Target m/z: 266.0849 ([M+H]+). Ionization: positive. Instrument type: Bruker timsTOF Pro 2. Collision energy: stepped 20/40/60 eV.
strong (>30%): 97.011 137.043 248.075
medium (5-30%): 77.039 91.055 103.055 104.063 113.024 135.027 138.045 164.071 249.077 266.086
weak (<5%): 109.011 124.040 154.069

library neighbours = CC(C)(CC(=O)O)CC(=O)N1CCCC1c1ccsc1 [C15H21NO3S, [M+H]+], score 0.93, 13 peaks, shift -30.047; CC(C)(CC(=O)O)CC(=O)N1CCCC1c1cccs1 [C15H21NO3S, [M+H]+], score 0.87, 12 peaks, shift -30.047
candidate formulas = C13H15NO3S (+1.4 ppm), C10H14ClF2N3O (-6.5 ppm), C5H11F4N5O3 (-8.2 ppm), C5H14ClF2N5O3 (+8.7 ppm); 20 CHNOPSFCl formulas within 10 ppm
formula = C13H15NO3S
neutral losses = H2O (water) to 248.075
smiles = O=C(O)C1CC1C(=O)N1CCCC1c1ccsc1
name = 2-[2-(thiophen-3-yl)pyrrolidine-1-carbonyl]cyclopropane-1-carboxylic acid
